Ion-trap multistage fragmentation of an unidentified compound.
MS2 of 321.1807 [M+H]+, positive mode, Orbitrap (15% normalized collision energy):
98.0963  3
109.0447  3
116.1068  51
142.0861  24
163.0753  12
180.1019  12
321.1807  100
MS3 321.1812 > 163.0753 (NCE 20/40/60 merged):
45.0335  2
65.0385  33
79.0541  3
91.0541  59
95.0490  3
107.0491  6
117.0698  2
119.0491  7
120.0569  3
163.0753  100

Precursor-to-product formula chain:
C17H25N2O4+ -(C7H14N2O2)-> C10H11O2+
formula: C17H24N2O4
smiles: O=C(NCCc1ccc2c(c1)OCCO2)N1CCCC(CO)C1
